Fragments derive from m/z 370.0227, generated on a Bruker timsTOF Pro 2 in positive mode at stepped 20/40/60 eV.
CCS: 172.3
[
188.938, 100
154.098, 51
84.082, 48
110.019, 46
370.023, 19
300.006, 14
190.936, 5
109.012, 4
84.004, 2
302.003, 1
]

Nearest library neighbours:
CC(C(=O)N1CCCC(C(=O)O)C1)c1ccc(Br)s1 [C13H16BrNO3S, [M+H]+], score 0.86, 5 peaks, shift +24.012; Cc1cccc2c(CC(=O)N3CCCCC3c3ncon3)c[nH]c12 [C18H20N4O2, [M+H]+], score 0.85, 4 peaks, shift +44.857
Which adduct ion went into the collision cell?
[M+H]+
exact_mass_neutral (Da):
369.0147
Chemical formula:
C14H16BrN3O2S
Which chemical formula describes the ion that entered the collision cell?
C14H17BrN3O2S+
Write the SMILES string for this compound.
n1ocnc1C1CCCCN1C(=O)C(C)c1ccc(Br)s1
Annotated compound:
2-(5-bromothiophen-2-yl)-1-[2-(1,2,4-oxadiazol-3-yl)piperidin-1-yl]propan-1-one
